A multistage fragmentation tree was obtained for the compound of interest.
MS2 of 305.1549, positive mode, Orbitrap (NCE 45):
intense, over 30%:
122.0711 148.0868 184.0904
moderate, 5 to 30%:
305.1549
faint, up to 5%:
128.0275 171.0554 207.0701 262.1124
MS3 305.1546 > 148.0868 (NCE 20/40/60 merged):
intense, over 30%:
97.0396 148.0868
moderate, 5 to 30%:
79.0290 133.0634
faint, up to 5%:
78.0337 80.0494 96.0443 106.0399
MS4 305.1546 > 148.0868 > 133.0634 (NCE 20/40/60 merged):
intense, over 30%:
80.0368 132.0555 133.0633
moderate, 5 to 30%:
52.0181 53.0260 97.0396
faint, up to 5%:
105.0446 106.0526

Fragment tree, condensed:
C14H21N6S+ -(C6H11N3S)-> C8H10N3+ -(CH3)-> C7H7N3+
Adduct: [M+H]+
Formula: C14H20N6S
Smiles: CC(C)(C)c1nnc(N2CCN(c3ncccn3)CC2)s1
